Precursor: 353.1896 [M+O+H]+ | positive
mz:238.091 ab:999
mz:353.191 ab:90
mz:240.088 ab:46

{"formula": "C18H28N2O2S", "precursor_ion": "C18H29N2O3S+", "smiles": "CS(=O)(=O)c1ccc(N2CCCC(N3CCCCCC3)C2)cc1", "instrument": "Bruker timsTOF Pro 2", "collision_energy": "20 eV", "ccs": "189.3"}
